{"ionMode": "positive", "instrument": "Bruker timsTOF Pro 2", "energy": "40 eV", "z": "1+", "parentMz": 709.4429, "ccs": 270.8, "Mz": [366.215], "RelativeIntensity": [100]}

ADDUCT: [2M+Na]+
NEUTRAL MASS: 343.2260
FORMULA: C20H29N3O2
RDBE: 8
